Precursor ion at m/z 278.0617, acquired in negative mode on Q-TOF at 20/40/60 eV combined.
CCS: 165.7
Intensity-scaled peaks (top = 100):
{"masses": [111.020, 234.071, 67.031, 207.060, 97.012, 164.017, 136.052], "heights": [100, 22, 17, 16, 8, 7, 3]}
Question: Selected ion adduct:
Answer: [M-H]-
Question: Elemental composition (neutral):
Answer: C12H13N3O3S
Question: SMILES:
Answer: Cc1csc(C(=O)NCCn2cnc(C(=O)O)c2)c1
